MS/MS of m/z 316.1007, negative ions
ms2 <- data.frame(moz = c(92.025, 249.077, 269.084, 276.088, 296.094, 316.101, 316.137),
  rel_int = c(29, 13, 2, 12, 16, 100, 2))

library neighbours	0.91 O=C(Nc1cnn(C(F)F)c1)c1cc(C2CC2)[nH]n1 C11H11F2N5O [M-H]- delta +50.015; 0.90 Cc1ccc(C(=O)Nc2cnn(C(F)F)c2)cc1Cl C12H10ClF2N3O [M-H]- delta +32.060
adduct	[M-H]-
candidate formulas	C12H19F4NO2S (+2.3 ppm), C15H13F2N5O (-2.6 ppm), C10H22ClFN3O3P (+2.7 ppm), C12H22F3NOS2 (-4.8 ppm); 25 CHNOPSFCl formulas within 5 ppm
formula	C15H13F2N5O
fragments	296.094 C15H11FN5O-; 276.088 C15H10N5O-; 249.077 C14H9N4O-; 92.025 C4H2N3-
groups	amide, benzene ring, pyrazole
smiles	n1(C(F)F)cc(NC(=O)c2cn(-c3ccccc3)nc2C)cn1
instrument	Orbitrap ID-X
collision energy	NCE 20%
